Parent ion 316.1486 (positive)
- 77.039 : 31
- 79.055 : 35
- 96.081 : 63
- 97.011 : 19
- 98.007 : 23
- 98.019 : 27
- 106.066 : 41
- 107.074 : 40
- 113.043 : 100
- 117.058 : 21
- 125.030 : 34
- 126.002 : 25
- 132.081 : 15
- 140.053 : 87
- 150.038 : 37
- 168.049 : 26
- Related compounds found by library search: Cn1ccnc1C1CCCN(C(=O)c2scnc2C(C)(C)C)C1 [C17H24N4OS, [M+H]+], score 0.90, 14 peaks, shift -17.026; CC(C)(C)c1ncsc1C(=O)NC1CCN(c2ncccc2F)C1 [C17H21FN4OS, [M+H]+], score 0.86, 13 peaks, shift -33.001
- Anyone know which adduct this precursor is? [M+H]+
- Which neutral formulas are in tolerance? C17H21N3OS (+2.5 ppm), C22H18FN (-3.2 ppm), C9H25N5O3S2 (+4.6 ppm), C11H23F2N3O3S (-4.7 ppm), C18H22NO2P (+8.0 ppm); 35 CHNOPSFCl formulas within 10 ppm
- Formula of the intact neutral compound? C17H21N3OS
- Which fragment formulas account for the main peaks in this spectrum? 140.053 C7H10NS+, 107.074 C7H9N+, 106.066 C7H8N+
- What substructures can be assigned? amide; primary amine; benzene ring; thiazole
- Identify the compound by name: 1-[1-(4-tert-butyl-1,3-thiazole-5-carbonyl)-2,3-dihydro-1H-indol-2-yl]methanamine
- Deduced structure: CC(C)(C)c1ncsc1C(=O)N1c2ccccc2CC1CN
- Which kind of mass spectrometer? Bruker timsTOF Pro 2
- CE: 60 eV
- CCS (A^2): 176.5
